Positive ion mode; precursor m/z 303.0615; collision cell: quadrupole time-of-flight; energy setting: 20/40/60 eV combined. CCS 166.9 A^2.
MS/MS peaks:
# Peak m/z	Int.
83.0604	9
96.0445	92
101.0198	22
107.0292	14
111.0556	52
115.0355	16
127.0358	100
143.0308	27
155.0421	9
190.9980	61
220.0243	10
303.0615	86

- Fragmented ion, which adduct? [M+H]+
- Anyone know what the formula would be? C12H12F2N2O3S
- Annotated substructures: sulfonamide, benzene ring, aryl fluoride
- What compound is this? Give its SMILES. Cc1cc(CNS(=O)(=O)c2cc(F)c(C)cc2F)on1
